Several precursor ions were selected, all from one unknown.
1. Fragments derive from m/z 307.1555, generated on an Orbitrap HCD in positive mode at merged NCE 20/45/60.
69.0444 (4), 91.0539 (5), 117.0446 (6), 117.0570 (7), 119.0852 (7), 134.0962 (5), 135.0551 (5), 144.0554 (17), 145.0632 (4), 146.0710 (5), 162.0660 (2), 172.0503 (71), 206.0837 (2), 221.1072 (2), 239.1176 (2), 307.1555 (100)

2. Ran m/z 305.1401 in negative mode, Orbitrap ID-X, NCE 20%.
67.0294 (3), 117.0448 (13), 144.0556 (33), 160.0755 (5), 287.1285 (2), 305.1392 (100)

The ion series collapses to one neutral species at 306.1482 from 307.1555 as [M+H]+, 306.1474 from 305.1401 as [M-H]-.
1. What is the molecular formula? C18H18N4O
2. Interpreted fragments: from the [M+H]+ precursor, 172.0503 C9H6N3O+, 146.0710 C8H8N3+, 144.0554 C8H6N3+, 119.0852 C9H11+, 117.0570 C8H7N+
3. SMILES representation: Cc1cc(C)c(NC(=O)c2ccc(-n3cccn3)nc2)c(C)c1
